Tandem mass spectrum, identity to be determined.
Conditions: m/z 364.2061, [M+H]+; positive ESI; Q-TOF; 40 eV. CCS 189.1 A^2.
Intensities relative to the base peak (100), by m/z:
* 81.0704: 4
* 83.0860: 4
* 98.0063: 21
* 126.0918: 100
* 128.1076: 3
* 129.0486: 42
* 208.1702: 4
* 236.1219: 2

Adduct [M+H]+ -> M = 364.2061 - 1.0073 = 363.1988 Da
Accurate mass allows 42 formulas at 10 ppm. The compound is C19H29N3O2S (+2.1 ppm, 7 rings plus double bonds).
Given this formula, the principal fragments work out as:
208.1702 C13H22NO+, loss of C6H8N2OS
129.0486 C5H9N2S+, loss of C14H21NO2
126.0918 C7H12NO+, loss of C12H18N2OS
98.0063 C4H4NS+, loss of C15H26N2O2
83.0860 C6H11+, loss of C13H19N3O2S
Structure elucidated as CN(Cc1cscn1)C(=O)C1CCC(NC(=O)CC2CCCC2)CC1; its formula is C19H29N3O2S.
